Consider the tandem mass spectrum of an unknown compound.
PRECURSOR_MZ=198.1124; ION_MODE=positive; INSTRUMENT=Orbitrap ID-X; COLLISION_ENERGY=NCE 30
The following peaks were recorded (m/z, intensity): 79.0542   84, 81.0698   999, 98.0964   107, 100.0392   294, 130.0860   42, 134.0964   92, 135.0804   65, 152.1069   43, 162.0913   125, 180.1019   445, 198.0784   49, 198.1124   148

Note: [M+H]+ assumed; M = 198.1124 - 1.0073 = 197.1051 Da.
Of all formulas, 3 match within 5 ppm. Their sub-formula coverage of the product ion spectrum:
C10H15NO3 -0.4 ppm, 95%
C8H17F2NS +0.7 ppm, 5%
C5H16ClN5O +4.0 ppm, 0%
Assigning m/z 180.1019 as C10H14NO2+ works for C10H15NO3; the same peak has no subformula in C8H17F2NS.
Best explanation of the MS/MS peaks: C10H15NO3 (-0.4 ppm, RDBE 4).
Taking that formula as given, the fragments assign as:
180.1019 C10H14NO2+, loss of water (H2O)
162.0913 C10H12NO+, loss of two waters (H4O2)
152.1069 C9H14NO+, loss of formic acid (or H2O + CO) (CH2O2)
135.0804 C9H11O+, loss of CH5NO2
134.0964 C9H12N+, loss of CH4O3
98.0964 C6H12N+, loss of C4H4O3
Observed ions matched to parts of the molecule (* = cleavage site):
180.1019 *C(=O)CCc1ncc(C(C)(C)C)o1
152.1069 *CCc1ncc(C(C)(C)C)o1
Output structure O=C(O)CCc1ncc(C(C)(C)C)o1, formula C10H15NO3.
Caveat: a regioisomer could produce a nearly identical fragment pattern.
